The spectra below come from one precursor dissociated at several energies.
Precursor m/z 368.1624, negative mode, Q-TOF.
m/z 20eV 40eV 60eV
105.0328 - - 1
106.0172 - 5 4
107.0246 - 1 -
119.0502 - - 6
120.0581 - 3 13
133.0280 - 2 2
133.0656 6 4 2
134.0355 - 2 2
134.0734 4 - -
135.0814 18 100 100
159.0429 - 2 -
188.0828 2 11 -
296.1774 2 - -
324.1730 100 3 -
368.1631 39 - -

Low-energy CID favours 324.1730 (C19H22N3O2-), whereas high-energy CID favours 135.0814 (C9H11O-).
1. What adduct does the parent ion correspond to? [M-H]-
2. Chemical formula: C20H23N3O4
3. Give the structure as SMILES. CC(C)c1ccc(OC2CCN(C(=O)c3cnc(C(=O)O)cn3)CC2)cc1
